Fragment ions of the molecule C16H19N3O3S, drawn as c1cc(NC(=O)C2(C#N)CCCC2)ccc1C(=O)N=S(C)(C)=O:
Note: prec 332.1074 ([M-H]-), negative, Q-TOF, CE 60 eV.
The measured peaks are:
major, above 30% of base peak: 92.0512 [C6H6N-], 118.0297 [C7H4NO-]
moderate, 5-30%: 66.0344 [C4H4N-], 94.0662 [C6H8N-], 94.0708, 160.0392, 160.0440, 207.9976
CCS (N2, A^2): 190.7
